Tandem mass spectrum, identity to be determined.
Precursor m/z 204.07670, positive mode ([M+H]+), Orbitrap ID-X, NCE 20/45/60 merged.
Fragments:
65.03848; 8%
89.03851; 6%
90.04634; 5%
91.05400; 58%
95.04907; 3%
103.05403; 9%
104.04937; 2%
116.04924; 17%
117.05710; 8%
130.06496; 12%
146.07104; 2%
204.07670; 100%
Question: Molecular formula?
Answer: C10H9N3O2
Question: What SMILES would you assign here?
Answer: O=C(O)Cn1cc(-c2ccccc2)nn1
